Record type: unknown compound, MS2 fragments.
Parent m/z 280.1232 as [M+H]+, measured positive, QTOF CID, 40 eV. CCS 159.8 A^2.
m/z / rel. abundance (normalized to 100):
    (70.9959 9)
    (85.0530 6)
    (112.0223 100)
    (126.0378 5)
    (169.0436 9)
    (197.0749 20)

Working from [M+H]+: M = 280.1232 - 1.0073 = 279.1159 Da.
Taking C12H17N5OS from the 21 candidates at 10 ppm (+1.9 ppm error, RDBE 7).
Assigned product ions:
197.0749 C9H13N2OS+, loss of C3H5N3
169.0436 C7H9N2OS+, loss of C5H9N3
126.0378 C6H8NS+, loss of C6H10N4O
112.0223 C5H6NS+, loss of C7H12N4O
Annotation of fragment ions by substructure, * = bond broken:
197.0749 *C1COCCN1Cc1csc(C)n1
169.0436 *OCCN(*)Cc1csc(C)n1
112.0223 *Cc1csc(C)n1
This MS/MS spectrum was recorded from Cc1nc(CN2CCOCC2c2ncnn2C)cs1, which has the formula C12H17N5OS.
